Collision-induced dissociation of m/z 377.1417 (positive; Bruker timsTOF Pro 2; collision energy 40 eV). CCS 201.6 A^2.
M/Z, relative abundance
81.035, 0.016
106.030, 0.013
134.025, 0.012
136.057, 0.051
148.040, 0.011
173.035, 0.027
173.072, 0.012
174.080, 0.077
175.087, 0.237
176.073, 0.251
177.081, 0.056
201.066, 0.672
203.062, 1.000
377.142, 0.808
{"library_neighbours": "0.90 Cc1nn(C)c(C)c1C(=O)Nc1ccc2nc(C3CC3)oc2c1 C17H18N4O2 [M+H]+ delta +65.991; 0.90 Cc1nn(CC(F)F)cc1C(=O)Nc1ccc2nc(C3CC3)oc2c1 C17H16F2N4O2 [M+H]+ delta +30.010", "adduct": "[M+H]+", "neutral_mass": "376.1336", "candidate_formulas": "C20H24O5S (-0.1 ppm), C21H17FN4O2 (+2.3 ppm), C15H19F3N4O4 (-3.8 ppm), C10H25FN6O4S2 (-4.9 ppm), C14H22F2N6S2 (+7.7 ppm); 123 CHNOPSFCl formulas within 10 ppm", "formula": "C21H17FN4O2", "fragments": "203.062 C11H8FN2O+, 201.066 C11H9N2O2+, 177.081 C10H10FN2+", "smiles": "Cc1c(C(=O)Nc2ccc3nc(C4CC4)oc3c2)cnn1-c1ccccc1F"}
